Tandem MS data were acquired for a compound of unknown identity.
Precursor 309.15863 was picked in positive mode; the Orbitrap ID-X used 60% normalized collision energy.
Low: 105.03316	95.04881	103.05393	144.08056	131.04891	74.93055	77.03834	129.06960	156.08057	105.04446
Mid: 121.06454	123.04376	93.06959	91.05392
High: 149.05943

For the [M+H]+ case the neutral comes to 309.15863 - 1.0073 = 308.1514 Da.
Entry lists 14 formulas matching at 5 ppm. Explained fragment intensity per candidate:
C12H17FN8O +1.4 ppm, 30%
C9H18F2N8O2 -2.4 ppm, 28%
C19H20N2O2 -3.6 ppm, 98%
The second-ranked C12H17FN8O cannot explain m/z 149.05943, whereas C19H20N2O2 assigns it as C9H9O2+.
The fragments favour C19H20N2O2 (-3.6 ppm; RDBE 11).
Fragment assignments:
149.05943 C9H9O2+, loss of C10H12N2
123.04376 C7H7O2+, loss of C12H14N2
121.06454 C8H9O+, loss of C11H12N2O
93.06959 C7H9+, loss of C12H12N2O2
91.05392 C7H7+, loss of C12H14N2O2; benzyl/tropylium
Q: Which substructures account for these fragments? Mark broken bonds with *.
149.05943 *Cc1ccc2c(c1)OCCO2
It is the C19H20N2O2 compound drawn as c1ccc2c(CCNCc3ccc4c(c3)OCCO4)c[nH]c2c1.
